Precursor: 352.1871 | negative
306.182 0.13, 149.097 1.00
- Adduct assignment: [M+HCOO]-
- what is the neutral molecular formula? C16H25N3O3
- Formula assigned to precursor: C17H26N3O5-
- Structure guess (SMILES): CN(CC(N)=O)C(=O)NCCOc1ccccc1C(C)(C)C
- Which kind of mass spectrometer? Bruker timsTOF Pro 2
- Which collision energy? 20/40/60 eV combined
- Collision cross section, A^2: 201.3
